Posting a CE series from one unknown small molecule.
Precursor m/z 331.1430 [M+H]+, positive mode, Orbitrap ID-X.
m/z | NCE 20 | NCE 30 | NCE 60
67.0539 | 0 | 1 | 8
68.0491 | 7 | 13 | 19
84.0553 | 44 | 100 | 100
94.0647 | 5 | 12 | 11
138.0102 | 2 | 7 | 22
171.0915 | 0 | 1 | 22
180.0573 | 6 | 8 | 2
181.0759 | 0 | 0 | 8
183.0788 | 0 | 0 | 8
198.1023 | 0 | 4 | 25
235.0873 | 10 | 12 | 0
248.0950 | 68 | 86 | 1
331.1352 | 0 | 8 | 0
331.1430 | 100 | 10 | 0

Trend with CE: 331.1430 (C16H20ClN6+) dominant early, 84.0553 (C3H6N3+) dominant late.
Major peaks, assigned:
248.0950 C13H15ClN3+, 235.0873 C12H14ClN3+, 198.1023 C12H12N3+, 171.0915 C11H11N2+, 94.0647 C6H8N+, 84.0553 C3H6N3+
So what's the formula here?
C16H19ClN6
SMILES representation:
CC(C)c1c(NCc2cnnn2C)cnn1-c1ccccc1Cl
